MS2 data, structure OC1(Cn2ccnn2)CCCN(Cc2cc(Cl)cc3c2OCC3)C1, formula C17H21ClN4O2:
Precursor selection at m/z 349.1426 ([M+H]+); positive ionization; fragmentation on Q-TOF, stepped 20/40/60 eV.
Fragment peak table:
- S, > 30 %: 139.0312 [C8H8Cl+],167.0261 [C9H8ClO+],349.1429 [C17H22ClN4O2+]
- M, 5–30 %: 77.0391 [C6H5+],103.0546 [C8H7+]
- W, ≤ 5 %: 132.0573
